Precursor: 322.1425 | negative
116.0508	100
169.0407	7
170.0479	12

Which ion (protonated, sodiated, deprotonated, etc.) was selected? [M-H]-
Molecular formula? C16H17N7O
Fragment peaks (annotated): 169.0407 C10H5N2O-
Structural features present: amide; benzene ring; piperidine; pyrazole
What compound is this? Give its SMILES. O=C(c1ccnn1-c1ccccc1)N1CCCC(c2nnn[nH]2)C1
Instrument: Bruker timsTOF Pro 2
Energy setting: 40 eV
CCS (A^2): 176.5
